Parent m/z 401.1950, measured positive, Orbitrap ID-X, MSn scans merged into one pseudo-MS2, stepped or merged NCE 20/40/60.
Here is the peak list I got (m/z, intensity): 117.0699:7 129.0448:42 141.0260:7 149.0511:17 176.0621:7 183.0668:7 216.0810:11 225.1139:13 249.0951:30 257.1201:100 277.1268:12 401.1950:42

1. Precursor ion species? [M+H]+
2. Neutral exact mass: 400.1875
3. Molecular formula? C22H23F3N4
4. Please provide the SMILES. FC(F)(F)c1c(N2CCC(c3ccccc3)CC2)ccn2c(CC3CC3)nnc12
